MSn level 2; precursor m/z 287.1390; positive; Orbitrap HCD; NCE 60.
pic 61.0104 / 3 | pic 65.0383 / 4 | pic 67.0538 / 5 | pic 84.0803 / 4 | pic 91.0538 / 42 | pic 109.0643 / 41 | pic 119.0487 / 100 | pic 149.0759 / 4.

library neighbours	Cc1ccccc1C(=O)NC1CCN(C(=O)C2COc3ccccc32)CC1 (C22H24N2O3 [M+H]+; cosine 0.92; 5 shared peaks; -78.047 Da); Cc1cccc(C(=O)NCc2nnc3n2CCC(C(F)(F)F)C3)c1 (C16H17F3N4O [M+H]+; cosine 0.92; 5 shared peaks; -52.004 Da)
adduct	[M+H-H2O]+
formula	C16H20N2O4
rdbe	8
smiles	c1cc(C)cc(C(=O)NCC(=O)NCC2(C(=O)O)CCC2)c1
